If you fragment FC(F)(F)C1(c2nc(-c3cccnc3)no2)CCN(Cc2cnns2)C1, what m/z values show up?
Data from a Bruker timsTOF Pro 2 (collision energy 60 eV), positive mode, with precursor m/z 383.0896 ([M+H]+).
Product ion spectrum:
78.0345:80 104.0502:7 105.0453:35 105.0579:15 120.0561:14[C6H6N3+] 121.0401:86 127.0358:11 132.0560:100[C7H6N3+] 150.0527:30[C6H7F3N+] 154.0465:12 174.0531:11 242.0541:47[C10H7F3N3O+]
